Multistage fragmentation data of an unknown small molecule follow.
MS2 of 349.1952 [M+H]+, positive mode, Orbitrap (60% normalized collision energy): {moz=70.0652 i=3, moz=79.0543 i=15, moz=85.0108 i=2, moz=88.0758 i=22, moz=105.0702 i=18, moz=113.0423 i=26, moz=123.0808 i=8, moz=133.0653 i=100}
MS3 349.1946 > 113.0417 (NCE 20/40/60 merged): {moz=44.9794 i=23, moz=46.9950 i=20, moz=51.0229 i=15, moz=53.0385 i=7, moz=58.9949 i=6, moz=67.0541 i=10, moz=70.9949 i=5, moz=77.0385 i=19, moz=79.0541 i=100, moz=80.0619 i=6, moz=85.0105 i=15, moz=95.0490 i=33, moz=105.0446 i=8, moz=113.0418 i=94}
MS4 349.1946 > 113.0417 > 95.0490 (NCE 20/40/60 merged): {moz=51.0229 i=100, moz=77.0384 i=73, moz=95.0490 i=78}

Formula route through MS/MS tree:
C19H29N2O2S+ -(C13H20N2O2)-> C6H9S+
FORMULA	C19H28N2O2S
SMILES	Cc1ccc(C)c(C(=O)NCC2(N3CCOCC3)CCSCC2)c1
